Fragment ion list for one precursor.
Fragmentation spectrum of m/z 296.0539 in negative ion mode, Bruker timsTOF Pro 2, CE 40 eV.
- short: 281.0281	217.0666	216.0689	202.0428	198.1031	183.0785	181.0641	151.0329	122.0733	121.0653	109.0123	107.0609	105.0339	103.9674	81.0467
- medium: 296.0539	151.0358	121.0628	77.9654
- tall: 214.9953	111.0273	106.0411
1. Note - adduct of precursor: [M-H]-
2. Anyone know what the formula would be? C12H15N3O2S2
3. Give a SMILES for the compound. CCc1ccc(S(=O)(=O)Nc2nc(C)cc(C)n2)s1
